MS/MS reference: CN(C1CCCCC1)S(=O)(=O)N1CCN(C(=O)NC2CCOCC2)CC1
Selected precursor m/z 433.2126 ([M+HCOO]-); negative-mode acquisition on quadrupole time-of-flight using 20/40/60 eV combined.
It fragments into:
x = [260.1444, 387.2069, 63.9628, 191.0849, 191.0898, 433.2098, 91.9812]
RelativeIntensity = [100, 87, 6, 6, 4, 3, 3]
ann = ["C11H22N3O2S-", "C17H31N4O4S-", "O2S-", "C7H15N2O2S-", "", "", "CH2NO2S-"]
CCS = 203.1
